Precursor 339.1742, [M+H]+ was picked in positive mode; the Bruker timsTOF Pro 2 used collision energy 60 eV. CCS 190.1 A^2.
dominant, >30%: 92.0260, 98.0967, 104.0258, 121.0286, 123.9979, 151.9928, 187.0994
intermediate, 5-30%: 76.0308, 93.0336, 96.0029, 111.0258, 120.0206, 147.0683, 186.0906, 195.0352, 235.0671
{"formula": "C17H26N2O3S", "smiles": "CC1CN(CC(C)(C)O)CCN1C(=O)c1ccc(S(C)=O)cc1"}
